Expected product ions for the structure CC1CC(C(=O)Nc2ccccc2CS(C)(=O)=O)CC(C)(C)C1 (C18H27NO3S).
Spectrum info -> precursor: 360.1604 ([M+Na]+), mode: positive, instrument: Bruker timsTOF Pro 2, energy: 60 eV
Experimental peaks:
<mz>69.071 79.056 81.072 83.085 91.060 92.058 106.066 107.075 109.067 184.074 225.041</mz>
<intensity>97 57 109 71 122 80 1000 54 29 25 23</intensity>
